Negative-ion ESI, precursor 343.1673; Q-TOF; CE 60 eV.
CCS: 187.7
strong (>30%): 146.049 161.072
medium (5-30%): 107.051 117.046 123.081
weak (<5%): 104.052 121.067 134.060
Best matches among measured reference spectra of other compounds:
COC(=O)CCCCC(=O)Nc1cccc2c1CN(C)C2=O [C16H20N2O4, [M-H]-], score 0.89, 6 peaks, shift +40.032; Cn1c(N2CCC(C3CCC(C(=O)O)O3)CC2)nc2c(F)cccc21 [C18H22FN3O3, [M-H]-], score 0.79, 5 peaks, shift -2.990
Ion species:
[M-H]-
What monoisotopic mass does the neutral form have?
344.1736
Which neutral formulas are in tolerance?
C19H24N2O4 (+2.8 ppm), C19H25ClN4 (-6.4 ppm), C16H28N2O4S (-7.0 ppm), C14H22F2N6O2 (-7.7 ppm), C18H27F2O2P (+8.4 ppm); 53 CHNOPSFCl formulas within 10 ppm
Best-fit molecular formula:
C19H24N2O4
What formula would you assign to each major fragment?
161.072 C9H9N2O-, 146.049 C8H6N2O-, 123.081 C8H11O-, 117.046 C7H5N2-, 107.051 C7H7O-
Annotated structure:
COC(=O)CC1(CC(=O)Nc2cccc3c2CN(C)C3=O)CCCC1
